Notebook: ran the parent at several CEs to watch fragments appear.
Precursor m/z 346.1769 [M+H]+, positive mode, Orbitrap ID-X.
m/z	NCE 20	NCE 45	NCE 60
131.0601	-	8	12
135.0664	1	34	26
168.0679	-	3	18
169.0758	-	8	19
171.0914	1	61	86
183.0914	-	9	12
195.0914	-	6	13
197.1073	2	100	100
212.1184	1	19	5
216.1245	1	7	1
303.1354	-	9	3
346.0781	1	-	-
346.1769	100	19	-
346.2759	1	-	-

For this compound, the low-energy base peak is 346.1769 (C19H20N7+) and the high-energy base peak is 197.1073 (C13H13N2+).
FRAGMENTS: 212.1184 C13H14N3+; 197.1073 C13H13N2+; 195.0914 C13H11N2+; 183.0914 C12H11N2+; 171.0914 C11H11N2+; 169.0758 C11H9N2+; 168.0679 C11H8N2+; 135.0664 C6H7N4+
FORMULA: C19H19N7
SMILES: Cc1nnc2c(N3CCC(c4ccc5cccnc5n4)CC3)nccn12
